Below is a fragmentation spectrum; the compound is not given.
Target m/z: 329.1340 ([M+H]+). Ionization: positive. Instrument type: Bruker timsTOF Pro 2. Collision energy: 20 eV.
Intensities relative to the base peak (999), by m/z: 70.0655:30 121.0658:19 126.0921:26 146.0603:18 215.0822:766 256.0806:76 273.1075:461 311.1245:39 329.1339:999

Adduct [M+H]+ -> M = 329.1340 - 1.0073 = 328.1267 Da
60 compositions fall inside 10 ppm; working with C13H15F3N6O (+2.4 ppm; RDBE 8).
Breaking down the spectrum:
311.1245 C13H14F3N6+, loss of water (H2O)
273.1075 C10H12F3N6+, loss of C3H4O
256.0806 C10H9F3N5+, loss of C3H7NO
Annotation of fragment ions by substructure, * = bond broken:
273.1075 *N1CCC(Nc2nc(C(F)(F)F)nc3[nH]cnc23)C1
256.0806 *CCC(C*)Nc1nc(C(F)(F)F)nc2[nH]cnc12
In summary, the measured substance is CCC(=O)N1CCC(Nc2nc(C(F)(F)F)nc3[nH]cnc23)C1, of composition C13H15F3N6O.
